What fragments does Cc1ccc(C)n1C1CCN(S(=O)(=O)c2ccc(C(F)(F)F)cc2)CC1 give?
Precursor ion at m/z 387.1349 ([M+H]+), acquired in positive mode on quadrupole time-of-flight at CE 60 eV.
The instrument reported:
80.050	4
81.057	4
82.065	3
96.081	6
122.095	4
145.026	100
173.033	13
208.988	4
